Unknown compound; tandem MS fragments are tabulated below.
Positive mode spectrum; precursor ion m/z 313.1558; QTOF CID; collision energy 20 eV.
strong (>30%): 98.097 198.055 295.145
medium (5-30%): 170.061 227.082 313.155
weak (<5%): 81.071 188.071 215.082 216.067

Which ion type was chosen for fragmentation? [M+H]+
So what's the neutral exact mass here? 312.1474
Which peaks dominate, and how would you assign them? 295.145 C18H19N2O2+; 198.055 C12H8NO2+; 98.097 C6H12N+
Losses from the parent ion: H2O (water) to 295.145
Formula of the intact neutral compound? C18H20N2O3
Functional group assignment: amide; alcohol; benzene ring; pyridine; pyrrolidine
Tentative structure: CC1(CO)CCCN1C(=O)c1ccc(Oc2ccccc2)cn1
